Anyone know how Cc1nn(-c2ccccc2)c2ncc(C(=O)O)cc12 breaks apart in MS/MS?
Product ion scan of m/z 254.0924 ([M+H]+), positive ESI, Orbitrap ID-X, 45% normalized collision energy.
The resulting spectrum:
[(237.066 100%)(C14H9N2O2+) (209.071 48%) (254.092 30%)(C14H12N3O2+) (169.076 28%) (191.061 22%)(C13H7N2+) (193.076 22%)(C13H9N2+) (210.103 17%)(C13H12N3+) (168.068 15%) (208.087 13%)(C13H10N3+) (167.061 10%) (185.071 8%) (226.098 7%)(C13H12N3O+) (181.076 5%) (208.076 4%) (213.066 4%) (142.065 4%) (115.054 4%) (140.050 2%) (157.076 2%)]
